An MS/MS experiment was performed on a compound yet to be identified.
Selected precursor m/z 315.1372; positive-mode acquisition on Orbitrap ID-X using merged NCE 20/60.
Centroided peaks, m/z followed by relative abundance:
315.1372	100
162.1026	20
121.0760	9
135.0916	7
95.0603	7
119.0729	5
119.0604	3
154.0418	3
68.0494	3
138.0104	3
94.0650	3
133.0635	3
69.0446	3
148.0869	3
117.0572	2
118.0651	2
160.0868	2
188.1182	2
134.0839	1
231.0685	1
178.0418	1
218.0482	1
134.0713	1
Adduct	[M+H]+
Formula	C17H19ClN4
Smiles	Clc1ccc(N2CCN(c3ccnc(C4CC4)n3)CC2)cc1
